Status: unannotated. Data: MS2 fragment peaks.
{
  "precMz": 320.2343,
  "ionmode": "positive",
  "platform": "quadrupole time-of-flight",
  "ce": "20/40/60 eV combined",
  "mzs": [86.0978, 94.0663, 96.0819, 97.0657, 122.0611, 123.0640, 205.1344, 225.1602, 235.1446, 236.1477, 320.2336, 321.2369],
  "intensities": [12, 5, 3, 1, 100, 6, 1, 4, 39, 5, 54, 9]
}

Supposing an [M+H]+ ion, M works out to 320.2343 - 1.0073 = 319.2270 Da.
Formula: C18H29N3O2, +3.3 ppm, RDBE 6 (one of 10 candidates at 10 ppm).
Observed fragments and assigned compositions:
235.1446 C13H19N2O2+, loss of piperidine (C5H11N)
225.1602 C12H21N2O2+, loss of C6H9N
122.0611 C7H8NO+, loss of C11H22N2O
94.0663 C6H8N+, loss of C12H22N2O2
86.0978 C5H12N+, loss of C13H18N2O2
Interpreted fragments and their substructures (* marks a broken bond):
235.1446 *C1(CNC(=O)c2ccc(C)n2C)CCOCC1
225.1602 *C(=O)NCC1(N2CCCCC2)CCOCC1
122.0611 *C(=O)c1ccc(C)n1C
94.0663 *c1ccc(C)n1C
Assigned: 1,5-dimethyl-N-{[4-(piperidin-1-yl)oxan-4-yl]methyl}-1H-pyrrole-2-carboxamide / C18H29N3O2 / C1(CNC(=O)c2ccc(C)n2C)(N2CCCCC2)CCOCC1
